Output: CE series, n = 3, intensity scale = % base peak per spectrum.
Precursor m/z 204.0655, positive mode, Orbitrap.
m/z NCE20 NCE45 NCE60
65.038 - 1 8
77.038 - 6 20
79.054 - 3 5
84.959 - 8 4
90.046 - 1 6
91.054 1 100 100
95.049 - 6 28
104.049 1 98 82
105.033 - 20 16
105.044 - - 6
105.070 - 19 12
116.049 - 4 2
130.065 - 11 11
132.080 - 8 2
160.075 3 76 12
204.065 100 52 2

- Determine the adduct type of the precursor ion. [M+H]+
- Write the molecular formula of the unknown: C11H9NO3
- Structure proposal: Cc1nc(-c2ccccc2)oc1C(=O)O
